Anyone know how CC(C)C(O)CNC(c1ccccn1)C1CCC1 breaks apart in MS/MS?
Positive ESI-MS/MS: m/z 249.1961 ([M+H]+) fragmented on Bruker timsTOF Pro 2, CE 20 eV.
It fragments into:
#m/z | Abundance | assignment
117.0572 | 2 | C8H7N+
118.0654 | 8 | C8H8N+
146.0971 | 100 | C10H12N+
164.1078 | 6 | C10H14NO+
249.1967 | 41 | C15H25N2O+
